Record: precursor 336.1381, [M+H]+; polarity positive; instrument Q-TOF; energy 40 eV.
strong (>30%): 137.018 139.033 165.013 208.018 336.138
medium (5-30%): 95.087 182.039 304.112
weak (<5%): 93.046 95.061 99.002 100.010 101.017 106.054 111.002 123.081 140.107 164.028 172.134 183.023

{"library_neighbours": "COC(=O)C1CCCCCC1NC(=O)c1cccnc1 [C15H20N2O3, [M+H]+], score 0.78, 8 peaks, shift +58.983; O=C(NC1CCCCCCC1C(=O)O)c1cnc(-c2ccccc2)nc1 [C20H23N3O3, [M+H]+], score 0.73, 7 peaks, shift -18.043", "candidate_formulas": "C8H23ClFN7O2S (+0.5 ppm), C16H21N3O3S (+1.4 ppm), C14H23FNO5P (+3.1 ppm), C8H17F4N7O3 (-6.2 ppm), C17H22NO4P (+6.5 ppm); 57 CHNOPSFCl formulas within 10 ppm", "formula": "C16H21N3O3S", "smiles": "COC(=O)C1CCCCCC1NC(=O)c1sc2nccn2c1C"}
